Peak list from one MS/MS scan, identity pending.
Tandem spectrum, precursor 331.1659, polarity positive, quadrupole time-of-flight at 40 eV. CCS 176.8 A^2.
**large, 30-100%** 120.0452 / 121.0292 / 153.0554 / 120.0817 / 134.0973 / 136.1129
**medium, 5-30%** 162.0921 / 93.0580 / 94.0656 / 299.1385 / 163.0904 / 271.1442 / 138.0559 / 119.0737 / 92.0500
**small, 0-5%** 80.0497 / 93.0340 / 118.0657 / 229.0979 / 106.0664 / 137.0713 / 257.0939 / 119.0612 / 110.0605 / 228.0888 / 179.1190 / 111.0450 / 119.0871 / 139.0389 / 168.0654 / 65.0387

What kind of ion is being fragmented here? [M+H]+. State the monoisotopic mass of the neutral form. 330.1580. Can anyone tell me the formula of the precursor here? C18H23N2O4+. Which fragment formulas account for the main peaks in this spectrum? 153.0554 C8H9O3+; 134.0973 C9H12N+; 121.0292 C7H5O2+; 120.0817 C8H10N+; 120.0452 C7H6NO+. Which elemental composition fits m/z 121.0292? C7H5O2+. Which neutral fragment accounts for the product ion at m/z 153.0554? C10H14N2O. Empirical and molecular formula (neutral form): C18H22N2O4. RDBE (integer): 9. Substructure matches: ester; amide; methoxy; pyridine; furan. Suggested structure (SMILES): COC(=O)c1cc(CNC(=O)C(c2ccncc2)C(C)C)oc1C.
